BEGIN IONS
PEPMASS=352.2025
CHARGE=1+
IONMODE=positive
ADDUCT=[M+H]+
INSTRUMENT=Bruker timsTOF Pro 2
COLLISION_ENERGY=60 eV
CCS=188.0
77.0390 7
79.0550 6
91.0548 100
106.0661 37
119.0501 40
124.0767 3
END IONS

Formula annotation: C21H25N3O2. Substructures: amide; benzene ring; pyridine; piperidine. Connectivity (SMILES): C(C)c1ccnc(C(=O)N2CCC(NC(=O)c3ccccc3C)CC2)c1.
